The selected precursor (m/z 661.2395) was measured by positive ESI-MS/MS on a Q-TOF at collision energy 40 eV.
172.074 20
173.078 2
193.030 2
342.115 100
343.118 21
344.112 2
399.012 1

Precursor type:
[2M+Na]+
Neutral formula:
C17H21NO3S
Functional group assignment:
amide; sulfone; benzene ring; alkyne
Resolved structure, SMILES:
c1(C)ccc(C)c(S(=O)(=O)C2(C(=O)NCC#C)CCCC2)c1
